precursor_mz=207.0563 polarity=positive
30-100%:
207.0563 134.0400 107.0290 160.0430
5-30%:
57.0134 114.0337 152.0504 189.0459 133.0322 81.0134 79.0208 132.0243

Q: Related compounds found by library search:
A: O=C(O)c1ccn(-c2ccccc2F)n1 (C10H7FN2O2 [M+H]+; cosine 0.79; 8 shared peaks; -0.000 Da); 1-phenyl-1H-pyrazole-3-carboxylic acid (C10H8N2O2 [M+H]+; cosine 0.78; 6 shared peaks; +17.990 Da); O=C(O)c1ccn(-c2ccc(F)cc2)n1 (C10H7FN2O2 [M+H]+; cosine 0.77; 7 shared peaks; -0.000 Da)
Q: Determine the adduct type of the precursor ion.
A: [M+H]+
Q: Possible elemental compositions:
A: C10H7FN2O2 (-0.6 ppm), C7H11ClF4 (+2.3 ppm), C5H8ClFN6 (+3.5 ppm); 6 CHNOPSFCl formulas within 5 ppm
Q: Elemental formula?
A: C10H7FN2O2
Q: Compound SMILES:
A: c1ccc(-n2ccc(C(=O)O)n2)cc1F
Q: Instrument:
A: Orbitrap ID-X, MSn scans merged into one pseudo-MS2
Q: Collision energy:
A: NCE 20/40/60 merged
